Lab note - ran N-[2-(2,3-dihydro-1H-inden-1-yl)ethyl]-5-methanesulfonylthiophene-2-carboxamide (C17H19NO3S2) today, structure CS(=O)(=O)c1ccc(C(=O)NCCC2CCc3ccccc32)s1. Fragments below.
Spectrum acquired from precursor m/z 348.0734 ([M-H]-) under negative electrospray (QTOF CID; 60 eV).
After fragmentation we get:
# > 30 %
80.981 / 78.986
# 5–30 %
97.983 / 160.974 / 63.962
# ≤ 5 %
102.986 / 68.981
